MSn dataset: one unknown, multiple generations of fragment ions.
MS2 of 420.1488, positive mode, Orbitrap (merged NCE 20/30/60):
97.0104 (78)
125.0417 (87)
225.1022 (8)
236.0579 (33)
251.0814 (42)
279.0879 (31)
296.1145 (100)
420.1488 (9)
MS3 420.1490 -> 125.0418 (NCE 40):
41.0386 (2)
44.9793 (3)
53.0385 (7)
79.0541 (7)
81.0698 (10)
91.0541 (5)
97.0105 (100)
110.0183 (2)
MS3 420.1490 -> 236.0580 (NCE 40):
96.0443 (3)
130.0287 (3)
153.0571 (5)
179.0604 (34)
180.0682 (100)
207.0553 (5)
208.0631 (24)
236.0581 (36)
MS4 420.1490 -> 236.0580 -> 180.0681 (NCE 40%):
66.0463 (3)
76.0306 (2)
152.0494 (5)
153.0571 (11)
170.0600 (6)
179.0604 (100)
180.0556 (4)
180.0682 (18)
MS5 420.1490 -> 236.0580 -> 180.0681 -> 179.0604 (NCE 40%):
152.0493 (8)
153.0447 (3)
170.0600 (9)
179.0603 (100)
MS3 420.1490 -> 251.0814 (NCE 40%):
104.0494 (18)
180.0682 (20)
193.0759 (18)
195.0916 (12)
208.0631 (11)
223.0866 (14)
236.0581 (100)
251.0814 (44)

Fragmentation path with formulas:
C22H22N5O2S+ -(C15H13N5O2)-> C7H9S+
ADDUCT: [M+H]+
FORMULA: C22H21N5O2S
SMILES: CCC(NC(=O)c1nnn(-c2ccccc2OC)c1-c1ccccn1)c1cccs1
